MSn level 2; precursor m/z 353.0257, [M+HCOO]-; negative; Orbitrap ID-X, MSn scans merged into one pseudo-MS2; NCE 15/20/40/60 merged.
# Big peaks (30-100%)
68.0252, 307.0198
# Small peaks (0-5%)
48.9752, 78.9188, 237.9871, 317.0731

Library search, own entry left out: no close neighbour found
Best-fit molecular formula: C12H13BrN4O
What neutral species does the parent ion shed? CH2O2 (formic acid from the adduct) to 307.0198
Substance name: N-(4-bromophenyl)-3-(1H-1,2,4-triazol-1-yl)butanamide
SMILES: CC(CC(=O)Nc1ccc(Br)cc1)n1cncn1
